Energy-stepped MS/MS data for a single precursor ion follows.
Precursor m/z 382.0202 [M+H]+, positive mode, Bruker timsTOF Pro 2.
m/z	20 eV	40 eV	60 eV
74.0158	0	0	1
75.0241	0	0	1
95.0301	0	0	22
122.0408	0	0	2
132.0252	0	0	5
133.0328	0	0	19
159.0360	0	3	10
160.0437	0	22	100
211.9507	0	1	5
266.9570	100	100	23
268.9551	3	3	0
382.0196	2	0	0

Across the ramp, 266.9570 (C10H5BrFN2O+) is the base peak at the low end and 160.0437 (C9H5FN2+) at the high end.
{"fragments": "266.9570 C10H5BrFN2O+, 160.0437 C9H5FN2+, 159.0360 C9H4FN2+, 95.0301 C6H4F+", "formula": "C15H13BrFN3O3", "smiles": "O=C(O)CN(C(=O)c1nn(-c2ccc(F)cc2)cc1Br)C1CC1"}
